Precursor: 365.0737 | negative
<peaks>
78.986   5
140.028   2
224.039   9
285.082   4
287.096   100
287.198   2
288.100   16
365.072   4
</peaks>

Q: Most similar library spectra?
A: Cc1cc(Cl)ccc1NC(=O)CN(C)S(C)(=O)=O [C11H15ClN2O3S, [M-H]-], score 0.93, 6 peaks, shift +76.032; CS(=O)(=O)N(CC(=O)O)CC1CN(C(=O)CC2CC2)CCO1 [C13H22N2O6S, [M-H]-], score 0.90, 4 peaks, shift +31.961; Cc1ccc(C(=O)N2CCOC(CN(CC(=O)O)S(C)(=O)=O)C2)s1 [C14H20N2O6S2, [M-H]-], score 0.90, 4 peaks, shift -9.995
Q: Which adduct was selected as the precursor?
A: [M-H]-
Q: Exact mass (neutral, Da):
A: 366.0805
Q: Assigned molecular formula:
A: C17H19ClN2O3S
Q: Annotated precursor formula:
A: C17H18ClN2O3S-
Q: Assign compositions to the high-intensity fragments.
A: 287.096 C16H16ClN2O-, 285.082 C16H14ClN2O-, 224.039 C10H10NO3S-, 78.986 CH3O2S-
Q: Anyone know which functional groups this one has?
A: amide; aniline nitrogen; sulfonamide; benzene ring; aryl chloride
Q: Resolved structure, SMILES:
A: c1cc(N(CC(=O)Nc2ccc(Cl)cc2C)S(C)(=O)=O)ccc1C
Q: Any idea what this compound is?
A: N-(4-chloro-2-methylphenyl)-2-[N-(4-methylphenyl)methanesulfonamido]acetamide
Q: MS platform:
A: Bruker timsTOF Pro 2
Q: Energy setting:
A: 20 eV
Q: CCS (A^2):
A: 188.2
